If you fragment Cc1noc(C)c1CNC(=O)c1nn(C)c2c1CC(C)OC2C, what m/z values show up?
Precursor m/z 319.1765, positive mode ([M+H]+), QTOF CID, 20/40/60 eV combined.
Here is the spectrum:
abundant: 193.0982 [C10H13N2O2+] 110.0606 [C6H8NO+] 149.0717 [C8H9N2O+]. less abundant: 210.1246 [C10H16N3O2+] 193.0618. low abundance: 222.1250 [C11H16N3O2+] 319.1764 [C16H23N4O3+] 68.0496 [C4H6N+] 191.0824 [C10H11N2O2+].
Collision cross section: 182.4
